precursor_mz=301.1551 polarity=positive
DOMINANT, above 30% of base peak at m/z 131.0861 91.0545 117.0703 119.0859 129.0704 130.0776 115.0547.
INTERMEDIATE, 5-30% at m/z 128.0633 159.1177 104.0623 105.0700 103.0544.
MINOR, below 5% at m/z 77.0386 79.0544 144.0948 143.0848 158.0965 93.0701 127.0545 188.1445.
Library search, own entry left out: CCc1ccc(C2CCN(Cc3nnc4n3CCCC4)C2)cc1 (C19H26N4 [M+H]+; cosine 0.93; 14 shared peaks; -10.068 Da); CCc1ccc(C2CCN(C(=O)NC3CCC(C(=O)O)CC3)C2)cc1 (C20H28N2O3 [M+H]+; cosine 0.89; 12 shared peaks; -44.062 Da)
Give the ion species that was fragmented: [M+H]+
Mass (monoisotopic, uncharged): 300.1474
What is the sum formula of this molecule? C17H20N2O3
Proposed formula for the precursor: C17H21N2O3+
Which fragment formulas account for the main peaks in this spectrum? 131.0861 C10H11+; 129.0704 C10H9+; 119.0859 C9H11+; 117.0703 C9H9+; 91.0545 C7H7+
What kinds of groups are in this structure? carboxylic acid; tertiary amine; benzene ring; pyrrolidine
Proposed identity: 2-{[3-(4-ethylphenyl)pyrrolidin-1-yl]methyl}-1,3-oxazole-4-carboxylic acid
Compound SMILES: CCc1ccc(C2CCN(Cc3nc(C(=O)O)co3)C2)cc1
Which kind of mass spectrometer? Bruker timsTOF Pro 2
Which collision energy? 60 eV
Collision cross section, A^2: 174.4
